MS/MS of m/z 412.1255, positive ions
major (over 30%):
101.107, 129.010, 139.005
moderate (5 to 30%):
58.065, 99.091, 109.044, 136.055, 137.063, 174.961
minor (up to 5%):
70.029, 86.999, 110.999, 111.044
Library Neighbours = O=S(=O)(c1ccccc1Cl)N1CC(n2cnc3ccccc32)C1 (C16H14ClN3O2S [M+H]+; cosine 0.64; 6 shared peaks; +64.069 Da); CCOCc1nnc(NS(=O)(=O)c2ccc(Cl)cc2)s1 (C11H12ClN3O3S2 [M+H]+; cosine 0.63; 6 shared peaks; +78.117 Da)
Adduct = [M+H]+
Formula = C19H23ClFN3O2S
Smiles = CN1CCN(C(CNS(=O)(=O)c2ccc(Cl)cc2)c2ccc(F)cc2)CC1
Instrument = Orbitrap ID-X
Collision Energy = NCE 60
